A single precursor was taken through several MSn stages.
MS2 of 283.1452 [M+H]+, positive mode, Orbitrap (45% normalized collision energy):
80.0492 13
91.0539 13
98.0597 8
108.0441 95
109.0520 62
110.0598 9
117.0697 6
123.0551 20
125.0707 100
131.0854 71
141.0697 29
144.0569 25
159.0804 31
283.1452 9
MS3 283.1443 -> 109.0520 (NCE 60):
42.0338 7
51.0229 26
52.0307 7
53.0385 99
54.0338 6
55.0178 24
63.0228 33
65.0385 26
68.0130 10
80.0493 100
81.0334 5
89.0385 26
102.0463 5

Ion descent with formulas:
C17H19N2O2+ -(C11H12NO)-> C6H7NO+
What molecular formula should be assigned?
C17H18N2O2
Give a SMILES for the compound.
CC1(c2ccccc2)CC1C(=O)NCc1cncc(O)c1
